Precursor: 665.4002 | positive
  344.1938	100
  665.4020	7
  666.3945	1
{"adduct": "[2M+Na]+", "formula": "C17H27N3O3", "precursor_ion": "C34H54N6NaO6+", "fragments": "344.1938 C17H27N3NaO3+", "rdbe": "6", "instrument": "Bruker timsTOF Pro 2", "collision_energy": "20 eV", "ccs": "267.3"}
